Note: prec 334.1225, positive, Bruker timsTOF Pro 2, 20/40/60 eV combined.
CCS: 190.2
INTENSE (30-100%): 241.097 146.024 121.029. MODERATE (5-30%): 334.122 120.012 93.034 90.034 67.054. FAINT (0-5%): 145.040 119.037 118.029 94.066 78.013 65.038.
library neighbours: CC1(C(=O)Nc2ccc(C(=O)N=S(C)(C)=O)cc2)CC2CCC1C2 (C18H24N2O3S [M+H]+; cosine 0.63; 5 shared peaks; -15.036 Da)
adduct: [M+H]+
candidate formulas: C16H19N3O3S (+1.5 ppm), C17H12FN7 (+4.2 ppm), C13H21Cl2N5O (+8.7 ppm); 66 CHNOPSFCl formulas within 10 ppm
formula: C16H19N3O3S
precursor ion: C16H20N3O3S+
rdbe: 9
groups: amide; nitrile; benzene ring
smiles: CS(C)(=O)=NC(=O)c1ccc(NC(=O)C2(C#N)CCCC2)cc1
